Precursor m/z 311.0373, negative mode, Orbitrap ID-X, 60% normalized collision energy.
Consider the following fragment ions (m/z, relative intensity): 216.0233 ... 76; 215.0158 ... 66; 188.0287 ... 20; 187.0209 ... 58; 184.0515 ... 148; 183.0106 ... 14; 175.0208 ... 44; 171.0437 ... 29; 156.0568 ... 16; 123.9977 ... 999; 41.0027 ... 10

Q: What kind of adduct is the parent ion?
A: [M-H]-
Q: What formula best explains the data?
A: C17H12O4S
Q: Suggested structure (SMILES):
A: C(=O)(Oc1ccc(Sc2ccc(O)cc2)cc1)c1ccco1
